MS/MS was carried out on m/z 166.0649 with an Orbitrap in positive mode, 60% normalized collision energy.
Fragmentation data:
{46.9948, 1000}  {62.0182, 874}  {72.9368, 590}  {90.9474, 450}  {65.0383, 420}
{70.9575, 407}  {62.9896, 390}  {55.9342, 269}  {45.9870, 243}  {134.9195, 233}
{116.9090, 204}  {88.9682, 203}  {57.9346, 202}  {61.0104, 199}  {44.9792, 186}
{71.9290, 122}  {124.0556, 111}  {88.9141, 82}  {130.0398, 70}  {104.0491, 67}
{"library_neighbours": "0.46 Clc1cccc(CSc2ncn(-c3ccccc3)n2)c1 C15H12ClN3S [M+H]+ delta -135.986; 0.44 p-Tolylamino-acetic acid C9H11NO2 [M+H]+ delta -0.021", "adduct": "[M+H-2H2O]+", "formula": "C12H11NO2"}
